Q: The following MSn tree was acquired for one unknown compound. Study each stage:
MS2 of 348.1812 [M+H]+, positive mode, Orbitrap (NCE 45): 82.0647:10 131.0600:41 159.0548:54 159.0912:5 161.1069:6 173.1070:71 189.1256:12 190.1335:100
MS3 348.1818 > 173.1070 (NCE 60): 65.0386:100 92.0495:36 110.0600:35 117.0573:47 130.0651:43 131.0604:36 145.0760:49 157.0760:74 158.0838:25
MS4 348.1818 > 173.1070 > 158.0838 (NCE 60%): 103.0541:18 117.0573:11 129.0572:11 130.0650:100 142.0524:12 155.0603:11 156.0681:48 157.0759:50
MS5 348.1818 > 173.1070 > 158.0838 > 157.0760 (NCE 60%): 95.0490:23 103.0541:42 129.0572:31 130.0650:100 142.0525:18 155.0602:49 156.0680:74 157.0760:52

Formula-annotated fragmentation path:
C20H22N5O+ -(C9H9N3O)-> C11H13N2+ -(CH3)-> C10H10N2+ -(H)-> C10H9N2+
Proposed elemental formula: C20H21N5O
Structure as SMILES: O=C(Cc1[nH]nc2ccccc12)N1Cc2ncccc2N2CCCC2C1
